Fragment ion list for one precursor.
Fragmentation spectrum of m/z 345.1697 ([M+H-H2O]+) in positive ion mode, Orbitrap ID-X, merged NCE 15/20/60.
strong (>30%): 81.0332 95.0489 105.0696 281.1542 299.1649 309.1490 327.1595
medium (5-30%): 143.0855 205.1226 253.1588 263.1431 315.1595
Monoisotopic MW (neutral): 362.1729. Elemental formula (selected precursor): C20H25O5+. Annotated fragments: 327.1595 C20H23O4+; 309.1490 C20H21O3+; 299.1649 C19H23O3+; 281.1542 C19H21O2+; 95.0489 C6H7O+. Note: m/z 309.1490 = C20H21O3+. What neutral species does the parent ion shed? H2O (water) to 327.1595, H4O2 (two waters) to 309.1490, CH2O2 (formic acid (or H2O + CO)) to 299.1649. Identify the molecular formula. C20H26O6. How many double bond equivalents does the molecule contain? 8. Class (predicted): Terpene lactones. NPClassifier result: Terpenoids / Diterpenoids. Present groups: lactone; alcohol; furan. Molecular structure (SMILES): CC1CC(O)C2(CO)C(CO)=CCCC2C12CC(c1ccoc1)OC2=O.
